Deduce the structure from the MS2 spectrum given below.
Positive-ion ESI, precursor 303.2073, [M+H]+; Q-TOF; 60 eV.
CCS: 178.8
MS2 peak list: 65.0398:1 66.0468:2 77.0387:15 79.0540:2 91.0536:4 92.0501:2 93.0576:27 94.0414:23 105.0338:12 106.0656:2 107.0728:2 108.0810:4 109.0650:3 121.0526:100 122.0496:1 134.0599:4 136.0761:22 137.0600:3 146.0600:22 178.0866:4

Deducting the [M+H]+ adduct from the precursor gives 303.2073 - 1.0073 = 302.2000 Da.
10 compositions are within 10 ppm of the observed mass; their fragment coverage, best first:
C18H26N2O2 +2.0 ppm, 98%
C11H23FN8O +7.1 ppm, 80%
C13H27ClN6 +4.8 ppm, 67%
Note: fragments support C18H26N2O2 best. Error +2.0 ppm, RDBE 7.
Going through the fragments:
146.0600 C9H8NO+, loss of C9H19NO
136.0761 C8H10NO+, loss of C10H17NO
121.0526 C7H7NO+, loss of C11H20NO
93.0576 C6H7N+, loss of C12H20NO2
77.0387 C6H5+, loss of C12H22N2O2; phenyl
Fragments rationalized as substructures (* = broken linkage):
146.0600 *Cc1ccc(*)c(NC(C)=O)c1
121.0526 *Nc1cc(*)ccc1OC
The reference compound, COc1ccc(CNC2CCC23CCCC3)cc1NC(C)=O, has the formula C18H26N2O2.
